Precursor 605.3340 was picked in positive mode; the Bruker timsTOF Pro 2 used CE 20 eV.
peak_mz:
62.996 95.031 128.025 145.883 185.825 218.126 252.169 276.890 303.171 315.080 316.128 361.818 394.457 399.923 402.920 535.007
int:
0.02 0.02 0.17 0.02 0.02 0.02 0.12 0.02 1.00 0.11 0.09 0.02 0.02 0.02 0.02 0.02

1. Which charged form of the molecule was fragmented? [2M+H]+
2. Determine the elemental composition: C17H22N2O3
3. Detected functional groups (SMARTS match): amide; alcohol; benzene ring; pyrrolidine
4. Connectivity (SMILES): O=C(NCC(=O)N1CCC(CO)C1)c1ccc2c(c1)CCC2
